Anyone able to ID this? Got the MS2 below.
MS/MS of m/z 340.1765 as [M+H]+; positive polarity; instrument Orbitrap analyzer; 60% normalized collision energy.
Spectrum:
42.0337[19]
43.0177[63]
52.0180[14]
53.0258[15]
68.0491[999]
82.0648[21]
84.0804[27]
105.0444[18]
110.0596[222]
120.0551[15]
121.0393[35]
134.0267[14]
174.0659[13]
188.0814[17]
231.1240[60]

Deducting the [M+H]+ adduct from the precursor gives 340.1765 - 1.0073 = 339.1692 Da.
At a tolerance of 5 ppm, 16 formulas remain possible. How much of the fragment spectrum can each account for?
C18H29NOS2 +0.5 ppm, 93%
C18H21N5O2 -0.9 ppm, 99%
C10H25N7O4S +1.0 ppm, 95%
C9H23FN9O2P -1.2 ppm, 94%
C15H22FN5O3 -4.3 ppm, 99%
Candidate C18H21N5O2 preferred (-0.9 ppm, RDBE 11); candidates such as C15H22FN5O3 achieve the same coverage only with more heteroatom kinds.
Explained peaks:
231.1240 C12H15N4O+, loss of C6H7NO
121.0393 C6H5N2O+, loss of C12H17N3O
110.0596 C6H8NO+, loss of C12H14N4O
68.0491 C4H6N+, loss of C14H16N4O2
ID: Cc1noc(C)c1CN1CCCC(c2nc(-c3ccncc3)no2)C1  FORMULA: C18H21N5O2
